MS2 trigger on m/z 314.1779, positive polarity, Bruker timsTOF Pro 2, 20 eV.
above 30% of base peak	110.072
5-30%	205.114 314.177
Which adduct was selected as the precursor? [M+H]+. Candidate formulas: C17H20FN5 (+1.1 ppm), C9H24FN7O2S (+3.2 ppm), C16H25ClFN3 (-4.7 ppm), C16H24FNO4 (+5.4 ppm); 25 CHNOPSFCl formulas within 10 ppm. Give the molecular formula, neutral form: C17H20FN5. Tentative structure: CC(C)C(NCc1cc(C#N)ccc1F)c1nnc2n1CCC2.
